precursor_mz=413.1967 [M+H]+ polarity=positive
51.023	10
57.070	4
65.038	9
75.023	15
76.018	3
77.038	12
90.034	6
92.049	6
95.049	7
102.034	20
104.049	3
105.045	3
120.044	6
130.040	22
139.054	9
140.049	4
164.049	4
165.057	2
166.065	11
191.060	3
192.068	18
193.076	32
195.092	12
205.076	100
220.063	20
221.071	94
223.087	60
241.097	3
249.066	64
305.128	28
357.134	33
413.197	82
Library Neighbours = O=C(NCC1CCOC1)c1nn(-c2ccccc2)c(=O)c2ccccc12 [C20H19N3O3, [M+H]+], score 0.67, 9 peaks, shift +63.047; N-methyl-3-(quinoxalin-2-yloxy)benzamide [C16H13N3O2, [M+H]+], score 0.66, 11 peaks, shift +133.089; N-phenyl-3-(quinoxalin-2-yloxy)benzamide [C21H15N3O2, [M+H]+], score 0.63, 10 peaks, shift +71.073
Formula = C25H24N4O2
Fragments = 357.134 C21H17N4O2+; 305.128 C19H17N2O2+; 249.066 C15H9N2O2+; 223.087 C14H11N2O+; 221.071 C14H9N2O+; 220.063 C14H8N2O+; 205.076 C14H9N2+; 193.076 C13H9N2+
Diagnostic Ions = 77.038 = phenyl
Smiles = CC(C)Cn1c(=O)c(-c2ccc(C(=O)NCc3ccncc3)cc2)nc2ccccc21
Name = 4-[4-(2-METHYLPROPYL)-3-OXO-3,4-DIHYDROQUINOXALIN-2-YL]-N-[(PYRIDIN-4-YL)METHYL]BENZAMIDE
Instrument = Orbitrap ID-X, MSn scans merged into one pseudo-MS2
Collision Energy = stepped or merged NCE 20/40/45/60
